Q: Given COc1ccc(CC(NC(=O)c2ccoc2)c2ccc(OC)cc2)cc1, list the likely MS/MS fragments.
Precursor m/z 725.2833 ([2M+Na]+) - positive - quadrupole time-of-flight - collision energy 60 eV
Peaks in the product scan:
Abundant [> 30 %]	374.137
Less abundant [5–30 %]	241.124
Low abundance [≤ 5 %]	134.022
CCS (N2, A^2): 269.0
